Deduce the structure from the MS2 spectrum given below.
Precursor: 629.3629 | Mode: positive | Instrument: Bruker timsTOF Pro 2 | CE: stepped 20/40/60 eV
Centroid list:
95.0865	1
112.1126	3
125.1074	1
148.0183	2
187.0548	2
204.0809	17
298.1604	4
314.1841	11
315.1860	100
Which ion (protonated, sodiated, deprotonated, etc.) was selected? [2M+H]+
Which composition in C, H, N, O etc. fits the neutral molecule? C14H26N4O2S
What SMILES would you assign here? CCC(C)n1cnc(S(=O)(=O)NC2CCCCC2CN)c1
